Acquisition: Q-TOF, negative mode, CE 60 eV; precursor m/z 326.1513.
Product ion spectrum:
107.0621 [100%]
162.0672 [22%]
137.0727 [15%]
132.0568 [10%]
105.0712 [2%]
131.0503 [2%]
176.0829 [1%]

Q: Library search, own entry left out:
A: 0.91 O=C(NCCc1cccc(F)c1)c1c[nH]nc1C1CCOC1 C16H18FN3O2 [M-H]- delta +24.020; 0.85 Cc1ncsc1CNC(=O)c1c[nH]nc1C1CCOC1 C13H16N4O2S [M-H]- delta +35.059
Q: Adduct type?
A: [M-H]-
Q: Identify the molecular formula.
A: C18H21N3O3
Q: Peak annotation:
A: 162.0672 C8H8N3O-; 137.0727 C7H9N2O-; 107.0621 C6H7N2-
Q: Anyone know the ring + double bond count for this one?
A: 10
Q: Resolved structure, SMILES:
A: O=C(NCC1(O)Cc2ccccc2C1)c1c[nH]nc1C1CCOC1
